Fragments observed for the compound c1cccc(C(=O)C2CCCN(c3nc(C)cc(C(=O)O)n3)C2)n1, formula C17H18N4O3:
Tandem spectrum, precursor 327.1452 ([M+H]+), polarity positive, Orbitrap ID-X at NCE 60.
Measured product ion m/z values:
180.076 ... 55, 156.080 ... 47, 154.065 ... 30, 146.060 ... 100, 124.039 ... 30, 122.071 ... 37, 118.065 ... 34, 96.044 ... 74
